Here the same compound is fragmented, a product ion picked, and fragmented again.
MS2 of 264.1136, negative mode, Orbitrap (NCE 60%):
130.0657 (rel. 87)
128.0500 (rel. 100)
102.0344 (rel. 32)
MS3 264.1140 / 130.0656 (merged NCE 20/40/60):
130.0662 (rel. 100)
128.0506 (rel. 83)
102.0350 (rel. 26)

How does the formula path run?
C16H14N3O-, minus C7H6N2O gives C9H8N-
Q: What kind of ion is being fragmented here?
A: [M-H]-
Q: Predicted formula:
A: C16H15N3O
Q: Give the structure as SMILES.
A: Cc1ccncc1NC(=O)C(C)c1cccc(C#N)c1
